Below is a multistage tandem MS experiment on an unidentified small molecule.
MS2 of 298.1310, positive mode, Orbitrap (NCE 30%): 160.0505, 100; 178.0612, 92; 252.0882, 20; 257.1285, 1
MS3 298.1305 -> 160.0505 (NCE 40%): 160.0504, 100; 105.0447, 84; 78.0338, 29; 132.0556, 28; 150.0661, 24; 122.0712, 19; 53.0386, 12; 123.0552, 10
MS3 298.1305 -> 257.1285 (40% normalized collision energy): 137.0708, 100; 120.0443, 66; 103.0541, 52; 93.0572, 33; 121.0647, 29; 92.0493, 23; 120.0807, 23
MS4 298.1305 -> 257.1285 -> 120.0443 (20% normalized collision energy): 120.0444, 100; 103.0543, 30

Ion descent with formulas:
C15H16N5O2+ -(C7H10N2O)-> C8H6N3O+
C15H16N5O2+ -(C2HO)-> C13H15N5O+ -(C6H9N4)-> C7H6NO+
{"adduct": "[M+H]+", "formula": "C15H15N5O2", "smiles": "CCOc1ncccc1NC(=O)c1cnn2ccc(C)nc12"}
